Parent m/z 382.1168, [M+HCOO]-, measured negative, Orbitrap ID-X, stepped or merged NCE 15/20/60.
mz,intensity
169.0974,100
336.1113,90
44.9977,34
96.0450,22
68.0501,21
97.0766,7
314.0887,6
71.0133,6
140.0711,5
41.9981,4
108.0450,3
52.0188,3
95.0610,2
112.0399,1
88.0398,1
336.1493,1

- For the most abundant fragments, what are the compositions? 336.1113 C16H19ClN3O3-, 169.0974 C8H13N2O2-, 97.0766 C5H9N2-, 96.0450 C5H6NO-, 68.0501 C4H6N-
- Formula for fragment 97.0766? C5H9N2-
- Neutral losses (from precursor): CH2O2 (formic acid from the adduct) to 336.1113
- Empirical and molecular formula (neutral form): C16H20ClN3O3
- Which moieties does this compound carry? lactam; urea; benzene ring; piperidine; aryl chloride
- Tentative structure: CC1OC2(CCN(C(=O)NCc3ccccc3Cl)CC2)NC1=O
